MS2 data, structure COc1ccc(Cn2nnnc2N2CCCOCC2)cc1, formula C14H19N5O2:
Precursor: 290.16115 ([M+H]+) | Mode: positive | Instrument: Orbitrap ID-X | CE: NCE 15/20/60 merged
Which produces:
Intense, >30%: 121.06462 [C8H9O+] | Moderate, 5-30%: 91.05437 [C7H7+], 95.04929 [C6H7O+] | Faint, <5%: 78.04650 [C6H6+]
